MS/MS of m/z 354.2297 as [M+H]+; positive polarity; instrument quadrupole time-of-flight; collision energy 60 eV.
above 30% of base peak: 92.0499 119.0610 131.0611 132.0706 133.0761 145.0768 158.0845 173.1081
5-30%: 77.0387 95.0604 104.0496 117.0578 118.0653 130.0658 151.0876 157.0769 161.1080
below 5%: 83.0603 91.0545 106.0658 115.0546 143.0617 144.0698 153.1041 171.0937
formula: C20H27N5O
smiles: CCCn1c(CNCC2CCOC2c2ccnn2C)nc2ccccc21
name: {[(2R,3S)-2-(1-methyl-1H-pyrazol-5-yl)oxolan-3-yl]methyl}[(1-propyl-1H-1,3-benzodiazol-2-yl)methyl]amine
